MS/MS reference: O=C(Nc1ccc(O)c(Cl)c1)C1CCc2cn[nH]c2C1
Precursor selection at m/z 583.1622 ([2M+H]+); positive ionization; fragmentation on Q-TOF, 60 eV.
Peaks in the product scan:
121.077 100 C7H9N2+
149.071 13 C8H9N2O+
274.075 8 C14H13ClN3O+
Collision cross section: 238.2
